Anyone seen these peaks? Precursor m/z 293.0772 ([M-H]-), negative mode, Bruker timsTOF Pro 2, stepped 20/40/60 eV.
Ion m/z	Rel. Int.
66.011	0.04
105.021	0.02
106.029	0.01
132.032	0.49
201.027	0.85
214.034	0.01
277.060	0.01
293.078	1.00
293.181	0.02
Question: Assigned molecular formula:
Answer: C12H9F3N6
Question: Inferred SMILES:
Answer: FC(F)(F)c1nc(NCc2cccnc2)c2nc[nH]c2n1
